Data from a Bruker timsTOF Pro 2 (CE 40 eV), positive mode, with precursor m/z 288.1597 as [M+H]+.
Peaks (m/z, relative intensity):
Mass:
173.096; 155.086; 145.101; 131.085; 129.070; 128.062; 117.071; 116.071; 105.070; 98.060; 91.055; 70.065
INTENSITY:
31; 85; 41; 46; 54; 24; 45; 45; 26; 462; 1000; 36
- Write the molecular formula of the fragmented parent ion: C17H22NO3+
- Mass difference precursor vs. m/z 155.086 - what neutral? C5H11NO3
- Peaks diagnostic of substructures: 91.055 = benzyl/tropylium
- What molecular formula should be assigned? C17H21NO3
- Which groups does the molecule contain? carboxylic acid, amide, benzene ring
- Compound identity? (1s,3s)-3-[2-(3-phenylcyclobutyl)acetamido]cyclobutane-1-carboxylic acid
- Output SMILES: O=C(CC1CC(c2ccccc2)C1)NC1CC(C(=O)O)C1
